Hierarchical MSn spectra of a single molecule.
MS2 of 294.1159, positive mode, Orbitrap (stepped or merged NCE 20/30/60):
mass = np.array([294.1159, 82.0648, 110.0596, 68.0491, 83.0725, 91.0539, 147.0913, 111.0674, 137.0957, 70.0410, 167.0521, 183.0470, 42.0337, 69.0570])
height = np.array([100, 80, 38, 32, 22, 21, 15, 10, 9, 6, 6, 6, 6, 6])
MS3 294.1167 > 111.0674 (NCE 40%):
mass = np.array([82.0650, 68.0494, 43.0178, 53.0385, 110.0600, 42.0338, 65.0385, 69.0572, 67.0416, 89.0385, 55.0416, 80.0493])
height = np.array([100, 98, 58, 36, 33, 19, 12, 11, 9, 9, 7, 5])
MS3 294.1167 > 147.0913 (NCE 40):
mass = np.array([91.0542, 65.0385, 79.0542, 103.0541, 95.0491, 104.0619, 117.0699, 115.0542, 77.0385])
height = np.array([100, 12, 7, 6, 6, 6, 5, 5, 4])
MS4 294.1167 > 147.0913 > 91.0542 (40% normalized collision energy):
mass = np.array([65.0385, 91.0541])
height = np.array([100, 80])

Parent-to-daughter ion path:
C15H20NO3S+ -(C9H11O2S)-> C6H9NO+
{"adduct": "[M+H]+", "formula": "C15H19NO3S", "smiles": "Cc1noc(C)c1CS(=O)(=O)c1ccc(C(C)C)cc1"}
